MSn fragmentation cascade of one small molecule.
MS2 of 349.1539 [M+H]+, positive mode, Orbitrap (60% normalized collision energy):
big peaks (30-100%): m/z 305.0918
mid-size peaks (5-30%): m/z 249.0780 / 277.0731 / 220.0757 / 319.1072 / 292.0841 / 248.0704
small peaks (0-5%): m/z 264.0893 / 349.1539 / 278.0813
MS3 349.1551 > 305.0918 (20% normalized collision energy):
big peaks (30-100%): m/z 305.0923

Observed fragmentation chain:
C21H21N2O3+ -(C3H8)-> C18H13N2O3+
Question: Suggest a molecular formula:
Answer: C21H20N2O3
Question: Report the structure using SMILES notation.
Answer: CCN(CC)c1cc2oc(=O)c(-c3nc4ccccc4o3)cc2cc1C
Question: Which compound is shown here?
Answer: EMI56
